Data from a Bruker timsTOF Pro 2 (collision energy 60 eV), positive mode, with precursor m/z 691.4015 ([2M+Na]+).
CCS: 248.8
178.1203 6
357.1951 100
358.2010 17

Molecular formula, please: C19H27FN2O2
Enter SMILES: O=C(NC(C)c1ccc(F)c(C)c1)N1CCCC(OC2CCC2)C1
Proposed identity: 3-cyclobutoxy-N-[(1R)-1-(4-fluoro-3-methylphenyl)ethyl]piperidine-1-carboxamide
